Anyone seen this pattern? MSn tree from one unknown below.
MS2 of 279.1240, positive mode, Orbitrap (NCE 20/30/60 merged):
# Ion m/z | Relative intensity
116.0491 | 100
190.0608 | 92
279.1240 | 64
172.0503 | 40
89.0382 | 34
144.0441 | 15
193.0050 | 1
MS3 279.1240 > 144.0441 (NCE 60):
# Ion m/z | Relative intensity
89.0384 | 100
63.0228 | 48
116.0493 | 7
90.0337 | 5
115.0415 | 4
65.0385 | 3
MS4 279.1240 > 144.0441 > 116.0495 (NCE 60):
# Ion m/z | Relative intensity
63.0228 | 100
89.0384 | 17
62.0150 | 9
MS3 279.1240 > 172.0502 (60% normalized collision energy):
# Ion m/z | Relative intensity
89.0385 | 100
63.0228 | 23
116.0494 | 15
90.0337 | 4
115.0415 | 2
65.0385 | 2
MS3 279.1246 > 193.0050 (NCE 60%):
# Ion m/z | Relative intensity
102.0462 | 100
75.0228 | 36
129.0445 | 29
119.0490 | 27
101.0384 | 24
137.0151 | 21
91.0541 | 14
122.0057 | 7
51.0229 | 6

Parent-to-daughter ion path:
C16H15N4O+ -(C7H9N)-> C9H6N3O+
adduct: [M+H]+
formula: C16H14N4O
smiles: O=C(NCc1ccccc1)c1cc(-c2ccncc2)n[nH]1
